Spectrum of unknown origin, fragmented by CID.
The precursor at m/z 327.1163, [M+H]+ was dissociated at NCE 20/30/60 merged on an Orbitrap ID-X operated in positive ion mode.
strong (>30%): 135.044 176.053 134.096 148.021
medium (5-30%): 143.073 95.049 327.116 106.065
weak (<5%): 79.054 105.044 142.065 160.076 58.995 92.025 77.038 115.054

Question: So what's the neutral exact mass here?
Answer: 326.1089
Question: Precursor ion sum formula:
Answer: C18H19N2O2S+
Question: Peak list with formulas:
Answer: 176.053 C10H10NS+; 135.044 C8H7O2+; 134.096 C9H12N+
Question: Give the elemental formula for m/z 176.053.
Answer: C10H10NS+
Question: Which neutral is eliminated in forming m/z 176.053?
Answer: C8H9NO2
Question: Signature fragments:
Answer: 135.044 = methylenedioxybenzyl or methoxybenzoyl
Question: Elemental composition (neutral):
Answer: C18H18N2O2S
Question: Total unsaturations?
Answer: 11
Question: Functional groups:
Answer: amide; methoxy; aniline nitrogen; benzene ring
Question: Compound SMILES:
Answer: c1(C(=O)NC(=S)N2CCCc3ccccc32)ccccc1OC
